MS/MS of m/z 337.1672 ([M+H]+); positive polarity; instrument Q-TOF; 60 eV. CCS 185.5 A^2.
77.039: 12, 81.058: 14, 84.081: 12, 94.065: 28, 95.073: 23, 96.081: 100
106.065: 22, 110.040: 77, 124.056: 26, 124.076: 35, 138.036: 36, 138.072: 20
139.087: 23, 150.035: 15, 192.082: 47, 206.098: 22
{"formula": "C16H21FN4O3", "diagnostic_ions": "84.081 = tetrahydropyridinium (piperidine type)", "rdbe": "8", "smiles": "CNC(=O)NC(=O)CN1CCC(C(=O)Nc2ccc(F)cc2)CC1"}
